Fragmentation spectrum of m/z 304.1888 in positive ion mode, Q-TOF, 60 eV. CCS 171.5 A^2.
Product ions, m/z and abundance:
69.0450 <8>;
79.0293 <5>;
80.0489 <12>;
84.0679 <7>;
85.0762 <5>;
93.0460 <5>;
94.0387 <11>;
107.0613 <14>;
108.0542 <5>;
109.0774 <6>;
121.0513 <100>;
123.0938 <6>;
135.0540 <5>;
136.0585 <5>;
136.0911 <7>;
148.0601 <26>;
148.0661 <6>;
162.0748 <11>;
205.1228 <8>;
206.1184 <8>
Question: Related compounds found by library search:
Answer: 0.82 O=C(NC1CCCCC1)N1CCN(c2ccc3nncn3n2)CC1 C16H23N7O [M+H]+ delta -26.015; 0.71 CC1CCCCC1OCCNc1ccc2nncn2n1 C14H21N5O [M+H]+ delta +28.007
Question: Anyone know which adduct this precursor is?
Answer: [M+H]+
Question: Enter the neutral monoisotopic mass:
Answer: 303.1808
Question: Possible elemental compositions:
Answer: C14H21N7O (+2.5 ppm), C12H26N5O2P (-2.9 ppm), C16H27F2NS (-5.6 ppm), C16H30ClNS (+9.2 ppm); 15 CHNOPSFCl formulas within 10 ppm
Question: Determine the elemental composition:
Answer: C14H21N7O
Question: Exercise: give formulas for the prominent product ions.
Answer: 206.1184 C8H12N7+, 205.1228 C9H13N6+, 121.0513 C5H5N4+, 107.0613 C6H7N2+, 80.0489 C5H6N+
Question: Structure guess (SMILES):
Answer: CC(C)(C)NC(=O)N1CCN(c2ccc3nncn3n2)CC1
